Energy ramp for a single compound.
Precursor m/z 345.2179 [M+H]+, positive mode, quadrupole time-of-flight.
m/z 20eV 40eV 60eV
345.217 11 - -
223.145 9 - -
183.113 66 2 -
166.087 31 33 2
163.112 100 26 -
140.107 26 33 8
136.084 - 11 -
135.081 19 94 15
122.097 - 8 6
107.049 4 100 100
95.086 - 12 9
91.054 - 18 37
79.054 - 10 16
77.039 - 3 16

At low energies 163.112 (C11H15O+) dominates the spectrum; 107.049 (C7H7O+) does so at high energies.
Formula	C20H28N2O3
Smiles	CCOc1ccccc1C(CC)NC(=O)N1CC2C3CCC(O3)C2C1
Name	N-[1-(2-ethoxyphenyl)propyl]-10-oxa-4-azatricyclo[5.2.1.0,2,6]decane-4-carboxamide
